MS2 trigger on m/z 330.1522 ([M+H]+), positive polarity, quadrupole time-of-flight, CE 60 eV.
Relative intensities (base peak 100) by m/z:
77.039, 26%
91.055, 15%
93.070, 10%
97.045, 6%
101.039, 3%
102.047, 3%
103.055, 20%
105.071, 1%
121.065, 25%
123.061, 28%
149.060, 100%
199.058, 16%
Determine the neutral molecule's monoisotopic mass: 329.1439
Write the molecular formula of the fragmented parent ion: C16H22F2NO4+
Write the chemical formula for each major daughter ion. 199.058 C10H9F2O2+; 121.065 C8H9O+; 93.070 C7H9+
What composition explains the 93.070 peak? C7H9+
Neutral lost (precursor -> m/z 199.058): C6H13NO2
Empirical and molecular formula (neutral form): C16H21F2NO4
Sum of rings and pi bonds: 6
Can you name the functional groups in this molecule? amide, alcohol, benzene ring
Inferred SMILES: Cc1cc(C(=O)NCC2CCC(CO)O2)cc(C)c1OC(F)F
